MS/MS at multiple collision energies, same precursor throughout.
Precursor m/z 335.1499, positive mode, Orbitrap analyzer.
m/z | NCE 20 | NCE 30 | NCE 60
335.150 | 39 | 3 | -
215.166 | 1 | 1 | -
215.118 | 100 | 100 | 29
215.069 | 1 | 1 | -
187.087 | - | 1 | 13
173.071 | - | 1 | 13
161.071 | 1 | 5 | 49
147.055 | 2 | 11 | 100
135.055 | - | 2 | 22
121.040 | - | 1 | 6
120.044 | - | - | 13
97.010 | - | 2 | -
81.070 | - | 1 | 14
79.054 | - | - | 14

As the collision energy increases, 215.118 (C13H15N2O+) gives way to 147.055 (C8H7N2O+) as the dominant ion.
- Adduct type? [M+H]+
- What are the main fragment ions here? 215.118 C13H15N2O+, 187.087 C11H11N2O+, 173.071 C10H9N2O+, 161.071 C9H9N2O+, 147.055 C8H7N2O+, 135.055 C7H7N2O+, 120.044 C7H6NO+, 81.070 C6H9+
- Composition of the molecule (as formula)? C19H18N4O2
- Inferred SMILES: N#Cc1ccnc(OCC2CCN(c3nc4ccccc4o3)CC2)c1
